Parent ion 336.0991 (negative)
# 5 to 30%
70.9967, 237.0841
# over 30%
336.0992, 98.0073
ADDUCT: [M-H]-
NEUTRAL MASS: 337.1060
CANDIDATE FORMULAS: C10H16F5N3O4 (+0.8 ppm), C16H17F2N3OS (+1.0 ppm), C18H18ClF2NO (+5.6 ppm), C14H25ClNO2PS (+9.4 ppm); 72 CHNOPSFCl formulas within 10 ppm
FORMULA: C16H17F2N3OS
PRECURSOR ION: C16H16F2N3OS-
FRAGMENTS: 237.0841 C12H11F2N2O-, 98.0073 C4H4NS-
SMILES: Cc1ncsc1C(=O)NC1CCN(C)C1c1ccc(F)c(F)c1
INSTRUMENT: Bruker timsTOF Pro 2
COLLISION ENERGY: 20 eV
CCS: 176.9
